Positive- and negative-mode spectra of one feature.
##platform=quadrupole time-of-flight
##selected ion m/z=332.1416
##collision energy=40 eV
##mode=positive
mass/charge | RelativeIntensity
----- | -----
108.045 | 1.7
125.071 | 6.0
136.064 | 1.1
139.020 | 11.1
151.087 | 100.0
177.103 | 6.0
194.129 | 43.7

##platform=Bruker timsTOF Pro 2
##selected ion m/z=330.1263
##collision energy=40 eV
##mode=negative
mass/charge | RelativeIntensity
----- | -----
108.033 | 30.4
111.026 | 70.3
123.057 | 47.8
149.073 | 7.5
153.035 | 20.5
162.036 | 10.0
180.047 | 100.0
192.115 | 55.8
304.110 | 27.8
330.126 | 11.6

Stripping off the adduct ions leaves 331.1343 from 332.1416 as [M+H]+, 331.1336 from 330.1263 as [M-H]-.
Q: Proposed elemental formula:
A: C17H18FN3O3
Q: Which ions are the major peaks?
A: from the [M-H]- precursor, 192.115 C10H14N3O-, 180.047 C9H7FNO2-, 123.057 C6H7N2O-, 111.026 C6H4FO-, 108.033 C5H4N2O-
Q: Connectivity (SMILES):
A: COc1ccnc(N2CCN(C(=O)c3ccc(F)cc3O)CC2)c1
